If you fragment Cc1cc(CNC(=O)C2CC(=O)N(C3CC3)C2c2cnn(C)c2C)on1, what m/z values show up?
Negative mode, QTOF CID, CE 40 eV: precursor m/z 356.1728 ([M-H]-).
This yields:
MZ	96.0090	98.0251	105.0443	108.0474	133.0422	133.0762	135.0923	146.0495	147.0564	159.0936	161.0718	177.0288	177.0348	193.0614	229.0858	244.1086
INTENSITY	7	100	7	7	6	15	26	25	37	6	48	9	7	27	46	90
